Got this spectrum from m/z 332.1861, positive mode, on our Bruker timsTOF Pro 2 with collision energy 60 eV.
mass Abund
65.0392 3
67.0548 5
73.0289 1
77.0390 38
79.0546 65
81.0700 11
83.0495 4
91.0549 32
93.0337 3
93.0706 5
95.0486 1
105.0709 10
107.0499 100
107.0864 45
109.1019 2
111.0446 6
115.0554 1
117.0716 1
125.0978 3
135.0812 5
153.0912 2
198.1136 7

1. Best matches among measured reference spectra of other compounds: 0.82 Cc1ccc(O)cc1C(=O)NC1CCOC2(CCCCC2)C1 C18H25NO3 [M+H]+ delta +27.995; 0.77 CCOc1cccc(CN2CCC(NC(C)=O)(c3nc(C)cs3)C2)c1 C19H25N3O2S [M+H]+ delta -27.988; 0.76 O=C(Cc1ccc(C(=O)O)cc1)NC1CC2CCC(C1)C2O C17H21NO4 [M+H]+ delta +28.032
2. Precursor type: [M+H]+
3. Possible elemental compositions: C11H27ClFN5O3 (+0.5 ppm), C10H27FN5O4P (+1.1 ppm), C19H25NO4 (+1.4 ppm), C14H26ClN5O2 (+4.0 ppm), C9H26FN7O3S (-4.1 ppm); 27 CHNOPSFCl formulas within 10 ppm
4. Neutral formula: C19H25NO4
5. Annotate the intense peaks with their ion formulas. 107.0864 C8H11+, 107.0499 C7H7O+, 79.0546 C6H7+
6. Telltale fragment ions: 91.0549 = benzyl/tropylium, 77.0390 = phenyl
7. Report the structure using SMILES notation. CC(Cc1cccc(O)c1)NC(=O)C12CCC(C(=O)O)(CC1)CC2
